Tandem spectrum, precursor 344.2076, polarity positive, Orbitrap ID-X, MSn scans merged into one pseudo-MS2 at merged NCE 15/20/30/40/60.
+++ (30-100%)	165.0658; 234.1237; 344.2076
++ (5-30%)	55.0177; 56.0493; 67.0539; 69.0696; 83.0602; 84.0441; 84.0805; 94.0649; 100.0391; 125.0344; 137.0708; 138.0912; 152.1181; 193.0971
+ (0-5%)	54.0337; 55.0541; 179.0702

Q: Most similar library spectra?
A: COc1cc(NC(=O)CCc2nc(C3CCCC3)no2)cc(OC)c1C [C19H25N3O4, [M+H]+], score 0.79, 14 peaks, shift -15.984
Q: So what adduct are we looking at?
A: [M+H]+
Q: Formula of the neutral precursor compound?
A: C18H25N5O2
Q: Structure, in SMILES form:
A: O=C(CCc1nc(C2CCCC2)no1)N1CCC(n2cccn2)CC1
